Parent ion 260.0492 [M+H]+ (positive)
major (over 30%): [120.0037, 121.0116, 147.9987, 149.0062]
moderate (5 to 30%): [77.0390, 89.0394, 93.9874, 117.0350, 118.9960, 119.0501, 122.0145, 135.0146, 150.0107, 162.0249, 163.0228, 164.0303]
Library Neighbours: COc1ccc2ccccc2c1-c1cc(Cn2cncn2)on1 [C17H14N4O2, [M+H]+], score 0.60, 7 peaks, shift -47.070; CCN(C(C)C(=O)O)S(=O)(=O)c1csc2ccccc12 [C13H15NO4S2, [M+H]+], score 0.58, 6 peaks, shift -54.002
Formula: C12H9N3O2S
Smiles: c1cc(OC)ccc1C=c1sc2ncnn2c1=O
Instrument: Bruker timsTOF Pro 2
Collision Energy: 60 eV
Ccs: 155.6
